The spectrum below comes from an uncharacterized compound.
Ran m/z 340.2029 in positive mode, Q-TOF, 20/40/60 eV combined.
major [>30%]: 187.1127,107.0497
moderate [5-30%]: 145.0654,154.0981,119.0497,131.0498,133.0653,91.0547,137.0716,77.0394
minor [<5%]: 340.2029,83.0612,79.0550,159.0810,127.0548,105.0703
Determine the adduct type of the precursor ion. [M+H]+
Which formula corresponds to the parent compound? C20H25N3O2
Assigned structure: Cc1cnn(CCC(=O)NC2CC3(CCCC3)Oc3ccccc32)c1
